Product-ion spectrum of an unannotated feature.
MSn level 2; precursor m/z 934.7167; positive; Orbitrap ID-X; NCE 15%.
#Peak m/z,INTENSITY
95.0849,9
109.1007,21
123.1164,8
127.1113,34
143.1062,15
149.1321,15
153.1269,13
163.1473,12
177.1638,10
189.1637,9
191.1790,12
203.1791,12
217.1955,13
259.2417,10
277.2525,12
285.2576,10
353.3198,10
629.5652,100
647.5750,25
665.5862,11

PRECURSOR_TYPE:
[M+NH4]+
What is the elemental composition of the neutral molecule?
C51H96O13
Connectivity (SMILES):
CC(C)=CCCC(C)(O)CCCC(C)(O)CCCC(C)(O)CCCC(C)(O)CCCC(C)(O)CCCC(C)(O)C(O)CCC(C)=CCCC(C)=CCOC1OC(CO)C(O)C(O)C1O
